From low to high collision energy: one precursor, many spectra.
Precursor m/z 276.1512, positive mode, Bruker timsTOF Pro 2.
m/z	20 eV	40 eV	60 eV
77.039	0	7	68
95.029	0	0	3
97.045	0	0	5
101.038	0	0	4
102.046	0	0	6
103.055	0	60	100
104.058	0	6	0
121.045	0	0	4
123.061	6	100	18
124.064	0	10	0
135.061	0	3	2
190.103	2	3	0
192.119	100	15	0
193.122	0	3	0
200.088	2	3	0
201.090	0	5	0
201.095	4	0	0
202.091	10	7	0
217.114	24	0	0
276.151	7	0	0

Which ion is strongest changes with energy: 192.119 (C12H15FN+) at the low end, 103.055 (C8H7+) at the high end.
Question: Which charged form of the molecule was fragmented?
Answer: [M+H]+
Question: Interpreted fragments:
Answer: 192.119 C12H15FN+, 123.061 C8H8F+, 103.055 C8H7+, 77.039 C6H5+
Question: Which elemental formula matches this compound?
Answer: C15H18FN3O
Question: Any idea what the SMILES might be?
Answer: Cc1nnc(CN(CCc2cccc(F)c2)C2CC2)o1
Question: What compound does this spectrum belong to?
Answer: N-[2-(3-fluorophenyl)ethyl]-N-[(5-methyl-1,3,4-oxadiazol-2-yl)methyl]cyclopropanamine
